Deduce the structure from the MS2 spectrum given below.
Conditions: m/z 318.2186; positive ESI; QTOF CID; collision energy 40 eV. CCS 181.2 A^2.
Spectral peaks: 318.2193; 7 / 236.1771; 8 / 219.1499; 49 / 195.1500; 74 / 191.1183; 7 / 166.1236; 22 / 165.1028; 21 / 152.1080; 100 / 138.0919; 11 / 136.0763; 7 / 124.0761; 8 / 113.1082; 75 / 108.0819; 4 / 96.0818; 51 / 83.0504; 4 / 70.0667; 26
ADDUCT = [M+H]+
FORMULA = C18H27N3O2
SMILES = O=C(NC1CCN(Cc2noc3c2CCCC3)CC1)C1CCC1
NAME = N-{1-[(4,5,6,7-tetrahydro-1,2-benzoxazol-3-yl)methyl]piperidin-4-yl}cyclobutanecarboxamide
